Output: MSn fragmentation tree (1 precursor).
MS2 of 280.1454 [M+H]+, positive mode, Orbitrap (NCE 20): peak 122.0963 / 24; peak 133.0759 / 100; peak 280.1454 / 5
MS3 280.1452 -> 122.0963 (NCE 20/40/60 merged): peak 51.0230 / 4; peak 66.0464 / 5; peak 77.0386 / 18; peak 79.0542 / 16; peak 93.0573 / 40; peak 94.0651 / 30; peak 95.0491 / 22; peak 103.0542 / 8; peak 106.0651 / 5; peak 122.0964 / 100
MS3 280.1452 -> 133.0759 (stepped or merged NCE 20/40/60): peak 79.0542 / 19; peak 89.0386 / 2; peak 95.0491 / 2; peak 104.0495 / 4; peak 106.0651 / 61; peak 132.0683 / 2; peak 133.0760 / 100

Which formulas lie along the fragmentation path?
C17H18N3O+ -(C9H6N2O)-> C8H12N+
C17H18N3O+ -(C9H9NO)-> C8H9N2+
Predicted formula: C17H17N3O. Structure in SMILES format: CCc1ccc(NC(=O)Nc2c[nH]c3ccccc23)cc1.
